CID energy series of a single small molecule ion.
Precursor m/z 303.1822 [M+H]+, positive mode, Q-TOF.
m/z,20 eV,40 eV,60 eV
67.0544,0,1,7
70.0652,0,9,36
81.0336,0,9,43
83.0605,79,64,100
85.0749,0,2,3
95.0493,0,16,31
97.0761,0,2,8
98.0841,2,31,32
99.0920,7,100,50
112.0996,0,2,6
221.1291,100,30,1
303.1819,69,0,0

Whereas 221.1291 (C12H17N2O2+) is the most intense fragment under gentle conditions, 83.0605 (C4H7N2+) prevails under harsh ones.
Q: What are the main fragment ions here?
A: 221.1291 C12H17N2O2+, 99.0920 C5H11N2+, 98.0841 C5H10N2+, 95.0493 C6H7O+, 83.0605 C4H7N2+, 81.0336 C5H5O+, 70.0652 C4H8N+
Q: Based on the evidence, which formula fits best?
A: C16H22N4O2
Q: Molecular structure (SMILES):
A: CN1CCN(C(=O)CCc2ccoc2)CC1c1nccn1C
